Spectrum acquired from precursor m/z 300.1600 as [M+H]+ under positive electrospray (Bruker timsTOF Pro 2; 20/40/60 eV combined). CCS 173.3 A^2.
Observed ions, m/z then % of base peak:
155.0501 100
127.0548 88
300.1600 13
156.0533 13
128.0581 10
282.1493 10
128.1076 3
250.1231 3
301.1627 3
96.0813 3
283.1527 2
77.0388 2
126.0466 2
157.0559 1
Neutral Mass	299.1521
Precursor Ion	C18H22NO3+
Fragments	282.1493 C18H20NO2+; 155.0501 C11H7O+; 127.0548 C10H7+
Neutral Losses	H2O (water) to 282.1493
Diagnostic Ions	77.0388 = phenyl
Formula	C18H21NO3
Rdbe	9
Groups	amide, alcohol, methoxy, benzene ring, piperidine
Smiles	COCC1(O)CCN(C(=O)c2ccc3ccccc3c2)CC1
